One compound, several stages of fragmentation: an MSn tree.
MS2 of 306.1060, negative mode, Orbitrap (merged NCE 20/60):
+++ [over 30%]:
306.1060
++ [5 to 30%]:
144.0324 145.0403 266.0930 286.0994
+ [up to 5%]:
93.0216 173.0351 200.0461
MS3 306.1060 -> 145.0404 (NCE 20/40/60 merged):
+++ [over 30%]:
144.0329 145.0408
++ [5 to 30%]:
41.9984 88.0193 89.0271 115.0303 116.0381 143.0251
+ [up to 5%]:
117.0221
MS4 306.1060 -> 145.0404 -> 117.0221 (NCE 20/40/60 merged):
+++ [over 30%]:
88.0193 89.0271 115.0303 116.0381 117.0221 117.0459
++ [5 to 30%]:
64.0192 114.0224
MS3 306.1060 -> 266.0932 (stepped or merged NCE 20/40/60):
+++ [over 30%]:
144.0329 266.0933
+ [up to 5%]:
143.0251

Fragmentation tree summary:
C15H14F2N3O2- -(C7H9F2NO)-> C8H5N2O- -(CH2N)-> C7H3NO-
C15H14F2N3O2- -(F2H2)-> C15H12N3O2-
Note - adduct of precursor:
[M-H]-
MolecularFormula:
C15H15F2N3O2
Translate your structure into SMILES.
O=C(c1ccc2c(=O)[nH]cnc2c1)N1CCC(C(F)F)CC1
